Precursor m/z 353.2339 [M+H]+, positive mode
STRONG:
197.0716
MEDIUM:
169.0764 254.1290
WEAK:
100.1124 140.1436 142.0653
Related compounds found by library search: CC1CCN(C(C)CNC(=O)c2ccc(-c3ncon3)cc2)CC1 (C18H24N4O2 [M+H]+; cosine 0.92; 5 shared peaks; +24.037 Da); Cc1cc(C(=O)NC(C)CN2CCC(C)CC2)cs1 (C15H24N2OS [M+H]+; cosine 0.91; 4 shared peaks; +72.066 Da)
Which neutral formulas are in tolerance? C21H28N4O (+0.9 ppm), C18H29FN4O2 (-2.4 ppm), C14H25FN10 (+5.3 ppm), C18H34F2O2S (+5.3 ppm), C10H28N10O4 (-8.2 ppm); 27 CHNOPSFCl formulas within 10 ppm
Q: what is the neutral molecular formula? C21H28N4O
Write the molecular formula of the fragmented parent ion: C21H29N4O+
Peak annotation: 254.1290 C15H16N3O+, 197.0716 C12H9N2O+, 169.0764 C11H9N2+, 100.1124 C6H14N+
Enter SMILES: Cc1nc(-c2ccccc2)ncc1C(=O)NCC(C)N1CCC(C)CC1
Which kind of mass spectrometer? Bruker timsTOF Pro 2
Which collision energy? 40 eV
CCS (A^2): 195.9
